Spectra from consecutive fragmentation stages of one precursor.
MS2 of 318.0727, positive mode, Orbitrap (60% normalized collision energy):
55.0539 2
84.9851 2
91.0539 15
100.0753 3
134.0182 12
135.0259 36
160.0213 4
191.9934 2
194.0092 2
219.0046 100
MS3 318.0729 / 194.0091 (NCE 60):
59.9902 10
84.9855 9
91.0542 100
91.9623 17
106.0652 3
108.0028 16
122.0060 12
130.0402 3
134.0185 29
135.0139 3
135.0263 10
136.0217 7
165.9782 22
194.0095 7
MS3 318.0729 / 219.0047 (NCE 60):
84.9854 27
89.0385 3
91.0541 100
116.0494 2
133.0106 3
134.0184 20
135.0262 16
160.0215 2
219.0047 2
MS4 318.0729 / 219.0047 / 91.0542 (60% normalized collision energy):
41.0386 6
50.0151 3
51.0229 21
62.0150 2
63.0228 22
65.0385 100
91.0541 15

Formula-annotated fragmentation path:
C15H16N3OS2+, minus C5H9NO gives C10H7N2S2+
adduct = [M+H]+
formula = C15H15N3OS2
smiles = O=C(NC(=S)Nc1nc(-c2ccccc2)cs1)C1CCC1
